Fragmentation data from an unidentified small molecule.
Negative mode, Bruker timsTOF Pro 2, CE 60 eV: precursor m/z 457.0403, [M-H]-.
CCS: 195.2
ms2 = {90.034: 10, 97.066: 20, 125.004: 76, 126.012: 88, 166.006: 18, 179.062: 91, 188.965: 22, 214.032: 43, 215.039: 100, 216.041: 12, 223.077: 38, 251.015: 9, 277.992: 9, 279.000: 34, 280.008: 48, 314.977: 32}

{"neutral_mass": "458.0470", "precursor_ion": "C19H19Cl2N2O5S-", "fragments": "314.977 C12H9Cl2N2O2S-, 279.000 C12H8ClN2O2S-, 166.006 C8H5ClNO-, 126.012 C6H5ClN-, 97.066 C6H9O-, 90.034 C6H4N-", "formula": "C19H20Cl2N2O5S", "rdbe": "10", "groups": "carboxylic acid, amide, aniline nitrogen, sulfonamide, benzene ring, aryl chloride", "smiles": "CC(C)(CC(=O)O)CC(=O)Nc1ccc(Cl)c(S(=O)(=O)Nc2cccc(Cl)c2)c1"}
